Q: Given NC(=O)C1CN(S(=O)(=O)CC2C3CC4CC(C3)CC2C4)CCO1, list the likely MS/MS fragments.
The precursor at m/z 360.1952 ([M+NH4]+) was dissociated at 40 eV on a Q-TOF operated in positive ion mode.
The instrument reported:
67.055 [2.2%];
77.038 [2.4%];
81.071 [4.0%] C6H9+;
85.053 [11.1%] C4H7NO+;
86.060 [25.6%] C4H8NO+;
93.071 [13.9%] C7H9+;
95.085 [3.5%] C7H11+;
100.041 [7.0%] C4H6NO2+;
107.086 [13.1%] C8H11+;
121.102 [2.8%] C9H13+;
131.081 [31.9%] C5H11N2O2+;
149.132 [100.0%] C11H17+;
234.183 [2.5%];
298.147 [20.3%] C15H24NO3S+;
343.170 [2.3%] C16H27N2O4S+
CCS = 272.6
